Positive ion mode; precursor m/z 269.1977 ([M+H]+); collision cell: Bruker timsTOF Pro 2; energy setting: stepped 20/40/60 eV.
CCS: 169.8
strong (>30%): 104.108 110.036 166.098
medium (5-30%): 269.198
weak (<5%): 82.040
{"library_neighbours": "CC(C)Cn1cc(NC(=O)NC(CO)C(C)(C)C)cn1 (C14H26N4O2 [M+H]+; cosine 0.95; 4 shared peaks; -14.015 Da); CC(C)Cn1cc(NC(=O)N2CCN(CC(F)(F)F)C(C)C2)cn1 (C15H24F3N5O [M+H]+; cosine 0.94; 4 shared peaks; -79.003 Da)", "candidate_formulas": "C13H24N4O2 (+1.9 ppm), C10H25FN4O3 (-2.4 ppm), C8H25ClN8 (+5.0 ppm)", "formula": "C13H24N4O2", "precursor_ion": "C13H25N4O2+", "smiles": "C(C)(C)Cn1cc(NC(=O)N(CCO)C(C)C)cn1"}
